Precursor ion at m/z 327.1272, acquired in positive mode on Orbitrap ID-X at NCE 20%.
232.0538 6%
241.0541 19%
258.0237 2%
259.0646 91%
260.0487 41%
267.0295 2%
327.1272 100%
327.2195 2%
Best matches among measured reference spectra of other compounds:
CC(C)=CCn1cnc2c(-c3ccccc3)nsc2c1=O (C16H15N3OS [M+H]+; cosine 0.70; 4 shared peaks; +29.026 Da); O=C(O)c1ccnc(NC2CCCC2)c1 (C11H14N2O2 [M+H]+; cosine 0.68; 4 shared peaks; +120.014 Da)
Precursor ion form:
[M+H]+
Formula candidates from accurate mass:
C13H23FO6S (0.0 ppm), C17H18N4OS (-0.6 ppm), C16H22O5S (+3.5 ppm), C14H19FN4O2S (-4.1 ppm); 26 CHNOPSFCl formulas within 5 ppm
Molecular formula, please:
C17H18N4OS
Best-matching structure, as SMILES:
Cc1cc(C(=O)NC2CCCC2)nc2cc(-c3cccs3)nn12
Name:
N-CYCLOPENTYL-7-METHYL-2-(THIOPHEN-2-YL)PYRAZOLO[1,5-A]PYRIMIDINE-5-CARBOXAMIDE
